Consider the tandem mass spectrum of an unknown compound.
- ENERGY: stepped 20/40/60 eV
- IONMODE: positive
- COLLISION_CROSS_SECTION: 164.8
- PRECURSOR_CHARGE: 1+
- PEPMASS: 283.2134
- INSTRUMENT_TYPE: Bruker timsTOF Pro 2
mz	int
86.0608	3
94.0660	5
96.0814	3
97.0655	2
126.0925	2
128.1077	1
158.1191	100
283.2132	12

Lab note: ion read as [M+H]+, so M = 283.2134 - 1.0073 = 282.2061 Da.
Of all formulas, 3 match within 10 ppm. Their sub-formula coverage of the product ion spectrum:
C14H26N4O2 +1.9 ppm, 100%
C11H27FN4O3 -2.1 ppm, 4%
C9H27ClN8 +5.0 ppm, 0%
Formula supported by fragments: C14H26N4O2, +1.9 ppm, RDBE 4.
Here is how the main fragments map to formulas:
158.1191 C8H16NO2+, loss of C6H11N3
94.0660 C6H8N+, loss of C8H19N3O2
Rough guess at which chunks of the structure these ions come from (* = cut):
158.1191 *CN1CC(OC)CC1COC
This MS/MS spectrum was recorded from CCCn1c(C)nnc1CN1CC(OC)CC1COC, which has the formula C14H26N4O2.
